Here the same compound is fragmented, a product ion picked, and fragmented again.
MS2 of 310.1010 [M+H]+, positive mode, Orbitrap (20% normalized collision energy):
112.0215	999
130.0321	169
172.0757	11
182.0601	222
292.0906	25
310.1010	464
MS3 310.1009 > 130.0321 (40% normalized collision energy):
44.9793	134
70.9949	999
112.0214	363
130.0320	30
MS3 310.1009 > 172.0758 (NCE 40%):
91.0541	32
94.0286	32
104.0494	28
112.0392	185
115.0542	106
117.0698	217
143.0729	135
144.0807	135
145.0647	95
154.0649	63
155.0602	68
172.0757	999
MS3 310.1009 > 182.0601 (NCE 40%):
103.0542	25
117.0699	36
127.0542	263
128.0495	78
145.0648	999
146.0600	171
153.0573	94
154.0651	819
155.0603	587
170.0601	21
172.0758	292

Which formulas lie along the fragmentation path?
C17H16N3OS+ -(C5H8N2S)-> C12H8NO+
1. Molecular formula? C17H15N3OS
2. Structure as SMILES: Cc1nc(CNC(=O)c2cncc(-c3ccccc3)c2)cs1
